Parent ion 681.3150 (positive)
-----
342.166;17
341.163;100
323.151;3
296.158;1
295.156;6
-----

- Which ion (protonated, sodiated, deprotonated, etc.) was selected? [2M+H]+
- Neutral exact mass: 340.1535
- Predicted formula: C18H20N4O3
- Ion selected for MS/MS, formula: C36H41N8O6+
- Fragment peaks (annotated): 341.163 C18H21N4O3+, 295.156 C17H19N4O+
- What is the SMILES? O=C(O)C12CCC(C(=O)NCc3cccc(-n4cncn4)c3)(CC1)C2
- What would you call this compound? 4-({[3-(1H-1,2,4-triazol-1-yl)phenyl]methyl}carbamoyl)bicyclo[2.2.1]heptane-1-carboxylic acid
- Instrument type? Bruker timsTOF Pro 2
- Energy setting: 40 eV
- Collision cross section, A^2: 255.2
